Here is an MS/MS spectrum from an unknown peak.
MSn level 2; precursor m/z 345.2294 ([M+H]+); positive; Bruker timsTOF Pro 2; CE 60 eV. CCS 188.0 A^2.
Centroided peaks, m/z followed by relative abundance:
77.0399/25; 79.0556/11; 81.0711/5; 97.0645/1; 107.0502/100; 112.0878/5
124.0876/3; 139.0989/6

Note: [M+H]+ assumed; M = 345.2294 - 1.0073 = 344.2221 Da.
Formula: C19H28N4O2, +2.6 ppm, RDBE 8 (one of 22 candidates at 10 ppm).
The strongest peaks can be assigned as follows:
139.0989 C6H11N4+, loss of C13H18O2
124.0876 C6H10N3+, loss of C13H19NO2
112.0878 C5H10N3+, loss of C14H19NO2
107.0502 C7H7O+, loss of C12H22N4O
81.0711 C6H9+, loss of C13H20N4O2
79.0556 C6H7+, loss of C13H22N4O2
77.0399 C6H5+, loss of C13H24N4O2; phenyl
Thus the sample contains 3-[({[5-(propan-2-yl)-1H-1,2,4-triazol-3-yl]methyl}[(1r,4r)-4-hydroxycyclohexyl]amino)methyl]phenol (C19H28N4O2), drawn as CC(C)c1nc(CN(Cc2cccc(O)c2)C2CCC(O)CC2)n[nH]1.
